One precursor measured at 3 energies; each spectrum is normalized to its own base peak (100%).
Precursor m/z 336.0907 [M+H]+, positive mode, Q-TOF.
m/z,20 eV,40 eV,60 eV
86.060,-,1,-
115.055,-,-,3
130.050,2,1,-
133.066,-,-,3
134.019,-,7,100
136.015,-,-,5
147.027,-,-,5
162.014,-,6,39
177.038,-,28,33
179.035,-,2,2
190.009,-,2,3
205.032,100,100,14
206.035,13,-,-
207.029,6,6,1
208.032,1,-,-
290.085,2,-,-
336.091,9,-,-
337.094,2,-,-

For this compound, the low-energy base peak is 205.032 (C11H9O2S+) and the high-energy base peak is 134.019 (C8H6S+).
- Which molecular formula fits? C16H17NO5S
- Any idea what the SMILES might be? COc1ccc2sc(C(=O)N3CCOC(C(=O)O)C3)c(C)c2c1
